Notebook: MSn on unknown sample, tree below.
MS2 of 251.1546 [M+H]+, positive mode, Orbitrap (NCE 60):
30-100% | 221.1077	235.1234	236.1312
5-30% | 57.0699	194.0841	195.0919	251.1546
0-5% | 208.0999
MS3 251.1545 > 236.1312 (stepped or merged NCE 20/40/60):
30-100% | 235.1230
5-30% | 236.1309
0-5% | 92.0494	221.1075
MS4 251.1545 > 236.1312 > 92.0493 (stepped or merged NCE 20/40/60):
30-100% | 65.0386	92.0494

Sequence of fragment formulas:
C17H19N2+ -(CH3)-> C16H16N2+
Q: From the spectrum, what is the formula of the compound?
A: C17H18N2
Q: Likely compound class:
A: Phenylbenzimidazoles
Q: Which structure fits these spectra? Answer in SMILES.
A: CC(C)(C)c1ccc(-c2nc3ccccc3[nH]2)cc1
